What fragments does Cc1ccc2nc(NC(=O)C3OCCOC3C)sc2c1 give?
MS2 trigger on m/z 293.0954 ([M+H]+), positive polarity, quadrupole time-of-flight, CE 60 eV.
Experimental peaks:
94.0655=18
123.0267=55
138.0377=44
150.0251=65 (C7H6N2S+)
150.0377=20 (C8H8NS+)
163.0339=29 (C8H7N2S+)
164.0166=21
165.0487=100 (C8H9N2S+)
Collision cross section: 167.3
